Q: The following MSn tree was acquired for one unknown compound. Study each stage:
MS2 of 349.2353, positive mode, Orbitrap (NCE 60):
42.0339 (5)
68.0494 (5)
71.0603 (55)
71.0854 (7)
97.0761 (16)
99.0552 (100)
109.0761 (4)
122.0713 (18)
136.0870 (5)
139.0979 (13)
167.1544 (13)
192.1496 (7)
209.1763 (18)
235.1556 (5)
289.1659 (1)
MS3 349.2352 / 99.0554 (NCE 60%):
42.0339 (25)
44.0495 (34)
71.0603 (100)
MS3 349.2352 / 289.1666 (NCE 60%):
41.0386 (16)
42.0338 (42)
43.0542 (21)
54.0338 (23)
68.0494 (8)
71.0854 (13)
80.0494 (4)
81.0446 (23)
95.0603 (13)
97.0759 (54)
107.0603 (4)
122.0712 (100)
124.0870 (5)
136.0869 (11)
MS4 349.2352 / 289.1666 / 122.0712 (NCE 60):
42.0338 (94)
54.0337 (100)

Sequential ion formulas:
C17H29N6O2+, minus C13H22N4O gives C4H7N2O+
C17H29N6O2+, minus C2H8N2 gives C15H21N4O2+, minus C9H13NO2 gives C6H8N3+
Q: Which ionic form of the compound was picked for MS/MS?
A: [M+H]+
Q: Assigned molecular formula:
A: C17H28N6O2
Q: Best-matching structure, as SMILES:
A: CCCCCn1nc(C)c(C=NNC(=O)CC2NCCNC2=O)c1C
